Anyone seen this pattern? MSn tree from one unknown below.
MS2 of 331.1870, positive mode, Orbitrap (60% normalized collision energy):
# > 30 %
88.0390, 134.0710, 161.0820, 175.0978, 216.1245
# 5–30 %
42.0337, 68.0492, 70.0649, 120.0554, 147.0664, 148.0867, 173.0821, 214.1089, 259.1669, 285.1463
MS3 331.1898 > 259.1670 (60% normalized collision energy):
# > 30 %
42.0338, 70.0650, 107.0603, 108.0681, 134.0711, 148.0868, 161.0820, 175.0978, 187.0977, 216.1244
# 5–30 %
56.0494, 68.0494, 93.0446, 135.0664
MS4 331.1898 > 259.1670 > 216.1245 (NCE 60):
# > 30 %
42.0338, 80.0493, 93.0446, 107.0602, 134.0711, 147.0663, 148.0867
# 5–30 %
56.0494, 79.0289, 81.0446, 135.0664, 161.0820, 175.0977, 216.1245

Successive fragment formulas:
C16H23N6O2+ -(C3H4O2)-> C13H19N6+ -(C2H5N)-> C11H14N5+
adduct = [M+H]+
formula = C16H22N6O2
smiles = CCOC(=O)N1CCN(c2nccnc2-n2nc(C)cc2C)CC1
